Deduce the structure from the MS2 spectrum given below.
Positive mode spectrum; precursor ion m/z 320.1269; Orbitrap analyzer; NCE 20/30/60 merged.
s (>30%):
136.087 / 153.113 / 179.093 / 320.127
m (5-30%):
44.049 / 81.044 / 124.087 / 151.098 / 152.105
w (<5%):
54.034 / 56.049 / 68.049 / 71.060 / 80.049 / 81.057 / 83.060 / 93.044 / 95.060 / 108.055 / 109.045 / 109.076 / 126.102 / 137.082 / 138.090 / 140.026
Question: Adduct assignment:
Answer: [M+H]+
Question: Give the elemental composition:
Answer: C15H18ClN5O
Question: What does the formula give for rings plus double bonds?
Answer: 9
Question: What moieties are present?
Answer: aniline nitrogen, urea, benzene ring, pyrimidine, aryl chloride
Question: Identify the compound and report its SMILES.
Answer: Cc1ccc(NC(=O)NCc2ccnc(N(C)C)n2)cc1Cl
